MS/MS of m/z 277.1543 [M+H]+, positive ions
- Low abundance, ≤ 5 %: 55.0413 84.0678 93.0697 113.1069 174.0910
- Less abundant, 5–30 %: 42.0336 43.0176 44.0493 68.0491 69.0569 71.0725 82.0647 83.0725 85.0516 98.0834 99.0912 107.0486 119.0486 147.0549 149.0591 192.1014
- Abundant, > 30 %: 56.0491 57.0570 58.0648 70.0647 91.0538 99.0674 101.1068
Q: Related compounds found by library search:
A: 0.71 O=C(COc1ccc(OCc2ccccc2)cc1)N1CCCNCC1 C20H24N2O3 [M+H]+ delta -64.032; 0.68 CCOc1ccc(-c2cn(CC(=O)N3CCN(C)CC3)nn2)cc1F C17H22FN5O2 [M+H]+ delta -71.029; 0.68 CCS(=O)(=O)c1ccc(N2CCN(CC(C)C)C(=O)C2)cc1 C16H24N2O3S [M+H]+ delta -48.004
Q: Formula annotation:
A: C15H20N2O3
Q: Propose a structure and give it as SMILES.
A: c1cc(OCC(=O)N2CCN(C)CC2)ccc1C(C)=O
Q: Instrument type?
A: Orbitrap ID-X
Q: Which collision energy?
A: NCE 60
